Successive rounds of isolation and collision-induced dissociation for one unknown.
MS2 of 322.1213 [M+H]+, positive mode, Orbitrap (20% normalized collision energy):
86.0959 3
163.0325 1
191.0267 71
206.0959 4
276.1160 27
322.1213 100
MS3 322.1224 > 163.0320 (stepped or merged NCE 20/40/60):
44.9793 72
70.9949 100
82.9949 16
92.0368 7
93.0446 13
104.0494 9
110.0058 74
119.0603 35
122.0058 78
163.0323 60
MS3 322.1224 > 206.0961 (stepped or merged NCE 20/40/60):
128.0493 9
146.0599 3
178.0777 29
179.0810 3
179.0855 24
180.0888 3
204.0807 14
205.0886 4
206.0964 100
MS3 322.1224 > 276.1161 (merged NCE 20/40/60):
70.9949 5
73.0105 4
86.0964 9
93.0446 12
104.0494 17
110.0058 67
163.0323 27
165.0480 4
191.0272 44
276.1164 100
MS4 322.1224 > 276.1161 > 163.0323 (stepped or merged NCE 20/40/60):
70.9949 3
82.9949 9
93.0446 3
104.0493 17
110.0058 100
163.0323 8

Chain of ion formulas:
C15H20N3O3S+ -(C7H13NO3)-> C8H7N2S+
C15H20N3O3S+ -(CH2O2)-> C14H18N3OS+ -(C6H11NO)-> C8H7N2S+
formula	C15H19N3O3S
smiles	Cc1nc(-n2cccc2)sc1C(=O)NC(CC(C)C)C(=O)O
name	EiM08-09945
